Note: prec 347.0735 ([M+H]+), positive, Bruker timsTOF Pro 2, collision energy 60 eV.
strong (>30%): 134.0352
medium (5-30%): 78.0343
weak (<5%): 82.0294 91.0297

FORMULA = C16H15ClN4OS
FRAGMENTS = 134.0352 C6H4N3O+; 78.0343 C5H4N+
SMILES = CC1CSc2ccc(Cl)cc2N(C(=O)c2cnn(C)c2C#N)C1
